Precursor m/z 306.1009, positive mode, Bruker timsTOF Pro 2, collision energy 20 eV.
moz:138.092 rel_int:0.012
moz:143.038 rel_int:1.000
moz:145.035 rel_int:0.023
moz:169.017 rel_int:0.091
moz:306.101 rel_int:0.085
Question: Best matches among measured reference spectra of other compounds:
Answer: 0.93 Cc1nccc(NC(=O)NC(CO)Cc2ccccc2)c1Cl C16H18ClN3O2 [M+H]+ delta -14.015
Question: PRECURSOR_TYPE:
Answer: [M+H]+
Question: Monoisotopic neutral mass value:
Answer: 305.0931
Question: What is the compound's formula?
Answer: C15H16ClN3O2
Question: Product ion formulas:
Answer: 169.017 C7H6ClN2O+, 143.038 C6H8ClN2+
Question: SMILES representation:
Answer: Cc1nccc(NC(=O)NC(CO)c2ccccc2)c1Cl
Question: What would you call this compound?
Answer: 3-(3-chloro-2-methylpyridin-4-yl)-1-(2-hydroxy-1-phenylethyl)urea
